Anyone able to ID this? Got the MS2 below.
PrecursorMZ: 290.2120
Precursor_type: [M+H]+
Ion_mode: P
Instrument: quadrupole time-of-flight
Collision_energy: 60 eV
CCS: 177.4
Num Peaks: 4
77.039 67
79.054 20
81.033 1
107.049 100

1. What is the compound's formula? C18H27NO2
2. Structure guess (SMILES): C1(Oc2cccc(CN3CCCC3(C)CO)c2)CCCC1
3. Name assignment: (1-{[3-(cyclopentyloxy)phenyl]methyl}-2-methylpyrrolidin-2-yl)methanol
